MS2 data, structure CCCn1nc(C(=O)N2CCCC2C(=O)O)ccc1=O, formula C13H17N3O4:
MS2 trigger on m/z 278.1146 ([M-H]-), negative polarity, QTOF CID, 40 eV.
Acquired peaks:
(92.051 33.2)|(93.046 10.7) (C5H5N2-)|(94.031 10.1) (C5H4NO-)|(121.041 100.0) (C6H5N2O-)|(121.077 11.4) (C7H9N2-)|(137.072 17.0) (C7H9N2O-)|(149.071 40.9)|(177.104 9.5)|(189.053 30.0)|(190.061 24.1) (C9H8N3O2-)|(192.075 8.9)|(204.081 12.5) (C10H10N3O2-)|(206.093 9.9)|(232.109 37.7) (C12H14N3O2-)|(234.125 10.5) (C12H16N3O2-)
Collision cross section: 165.2
